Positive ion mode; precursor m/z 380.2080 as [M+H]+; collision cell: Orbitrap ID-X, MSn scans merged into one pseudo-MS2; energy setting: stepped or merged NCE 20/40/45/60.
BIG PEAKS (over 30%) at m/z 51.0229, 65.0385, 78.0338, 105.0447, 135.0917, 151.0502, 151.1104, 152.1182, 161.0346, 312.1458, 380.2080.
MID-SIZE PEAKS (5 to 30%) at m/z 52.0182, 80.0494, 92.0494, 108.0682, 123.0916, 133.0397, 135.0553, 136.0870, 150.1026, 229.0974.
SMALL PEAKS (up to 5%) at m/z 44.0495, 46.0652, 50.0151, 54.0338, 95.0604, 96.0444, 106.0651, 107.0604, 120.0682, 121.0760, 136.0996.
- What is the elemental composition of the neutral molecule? C21H25N5O2
- Report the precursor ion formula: C21H26N5O2+
- Name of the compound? 1-cyclopentyl-N-{[2-(dimethylamino)pyridin-4-yl]methyl}-2-oxo-2,3-dihydro-1H-1,3-benzodiazole-5-carboxamide
- Candidate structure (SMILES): c1(N(C)C)cc(CNC(=O)c2ccc3c(c2)[nH]c(=O)n3C2CCCC2)ccn1
